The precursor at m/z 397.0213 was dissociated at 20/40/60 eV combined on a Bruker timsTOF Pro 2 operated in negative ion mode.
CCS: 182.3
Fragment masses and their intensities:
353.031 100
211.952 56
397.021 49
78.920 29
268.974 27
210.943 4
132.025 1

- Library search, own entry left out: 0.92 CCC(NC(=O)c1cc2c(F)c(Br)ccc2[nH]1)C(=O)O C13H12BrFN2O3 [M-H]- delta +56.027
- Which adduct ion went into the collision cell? [M-H]-
- Molecular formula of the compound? C16H16BrFN2O4
- Record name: 2-[1-(6-bromo-4-fluoro-1H-indol-2-yl)-N-(oxan-4-yl)formamido]acetic acid
- What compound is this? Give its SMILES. O=C(O)CN(C(=O)c1cc2c(F)cc(Br)cc2[nH]1)C1CCOCC1
